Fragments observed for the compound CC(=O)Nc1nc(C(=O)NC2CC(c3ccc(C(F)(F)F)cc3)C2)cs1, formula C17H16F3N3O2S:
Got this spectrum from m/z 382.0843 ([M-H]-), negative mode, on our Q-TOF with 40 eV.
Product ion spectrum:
70.984 (31), 71.992 (60), 81.976 (64, C3NS-), 82.030 (53), 83.025 (194), 99.002 (206, C3H3N2S-), 107.025 (429), 114.002 (73, C4H4NOS-), 141.013 (999, C5H5N2OS-), 142.009 (292), 168.024 (297, C6H6N3OS-), 210.034 (647, C8H8N3O2S-), 239.081 (40), 298.051 (25), 340.076 (373, C15H13F3N3OS-), 382.085 (276, C17H15F3N3O2S-)
Collision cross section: 199.4
